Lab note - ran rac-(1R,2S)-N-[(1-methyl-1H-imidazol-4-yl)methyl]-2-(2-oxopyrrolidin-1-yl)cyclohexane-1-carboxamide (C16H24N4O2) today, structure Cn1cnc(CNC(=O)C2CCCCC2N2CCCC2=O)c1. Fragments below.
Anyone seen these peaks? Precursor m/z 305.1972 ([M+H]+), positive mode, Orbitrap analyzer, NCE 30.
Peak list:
30-100%: 109.064 [C7H9O+]	194.118 [C11H16NO2+]. 5-30%: 86.060 [C4H8NO+]	95.060 [C5H7N2+]. 0-5%: 220.145 [C12H18N3O+]	305.198 [C16H25N4O2+].
